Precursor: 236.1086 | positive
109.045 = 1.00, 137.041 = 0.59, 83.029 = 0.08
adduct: [M+H-NH3]+
candidate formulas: C15H21ClO (-0.9 ppm), C13H17FN2O2 (+1.9 ppm), C10H18F2N2O3 (-2.7 ppm), C16H16N2O (+6.4 ppm), C8H20N4O3S (+9.0 ppm); 12 CHNOPSFCl formulas within 10 ppm
formula: C13H17FN2O2
rdbe: 6
smiles: Cc1cc(F)cc(C(=O)NC(C(N)=O)C(C)C)c1
instrument: Bruker timsTOF Pro 2
collision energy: 40 eV
